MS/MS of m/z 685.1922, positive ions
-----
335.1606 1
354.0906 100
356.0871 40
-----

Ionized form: [2M+Na]+. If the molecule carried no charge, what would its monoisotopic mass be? 331.1009. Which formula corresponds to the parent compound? C15H22ClNO3S. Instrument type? Bruker timsTOF Pro 2. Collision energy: 40 eV. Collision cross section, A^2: 256.8.
